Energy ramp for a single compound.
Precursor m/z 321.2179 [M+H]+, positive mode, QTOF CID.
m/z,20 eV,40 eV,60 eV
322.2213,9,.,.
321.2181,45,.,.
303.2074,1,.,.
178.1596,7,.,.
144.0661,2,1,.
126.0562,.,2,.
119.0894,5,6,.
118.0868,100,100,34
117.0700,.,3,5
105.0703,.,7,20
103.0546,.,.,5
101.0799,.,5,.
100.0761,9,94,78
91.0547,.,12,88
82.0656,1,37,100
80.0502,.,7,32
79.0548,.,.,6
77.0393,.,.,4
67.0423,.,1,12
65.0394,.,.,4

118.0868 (C5H12NO2+) rules the low-energy spectrum, and 82.0656 (C5H8N+) rules the high-energy one.
Can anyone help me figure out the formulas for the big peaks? 118.0868 C5H12NO2+; 105.0703 C8H9+; 100.0761 C5H10NO+; 91.0547 C7H7+; 82.0656 C5H8N+; 80.0502 C5H6N+; 67.0423 C4H5N+. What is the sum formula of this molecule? C18H28N2O3. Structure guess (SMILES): CC(C)C(CNC(=O)N1CC(O)CC1CO)Cc1ccccc1.
